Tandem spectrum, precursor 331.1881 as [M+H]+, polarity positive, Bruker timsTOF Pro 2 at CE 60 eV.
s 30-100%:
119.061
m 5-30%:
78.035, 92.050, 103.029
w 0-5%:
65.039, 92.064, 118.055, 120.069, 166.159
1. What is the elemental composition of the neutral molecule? C16H22N6O2
2. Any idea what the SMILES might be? CCn1c(C2CC(OC)CN2Cc2cc(C#N)n(C)c2)n[nH]c1=O
